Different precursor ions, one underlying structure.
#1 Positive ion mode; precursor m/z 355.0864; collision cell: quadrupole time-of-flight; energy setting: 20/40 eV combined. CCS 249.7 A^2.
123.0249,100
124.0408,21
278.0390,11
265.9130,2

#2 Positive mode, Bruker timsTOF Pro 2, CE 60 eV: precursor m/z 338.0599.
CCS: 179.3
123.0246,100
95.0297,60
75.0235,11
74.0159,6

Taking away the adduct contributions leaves 337.0526 from 355.0864 as [M+NH4]+, 337.0526 from 338.0599 as [M+H]+.
formula	C16H13ClFNO4
fragments	from the [M+NH4]+ precursor, 278.0390 C14H10ClFNO2+, 123.0249 C7H4FO+
smiles	COC(=O)COc1ccc(NC(=O)c2ccccc2F)cc1Cl
